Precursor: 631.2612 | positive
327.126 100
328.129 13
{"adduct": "[2M+Na]+", "formula": "C15H20N4OS", "rdbe": "8", "instrument": "Bruker timsTOF Pro 2", "collision_energy": "40 eV", "ccs": "246.0"}
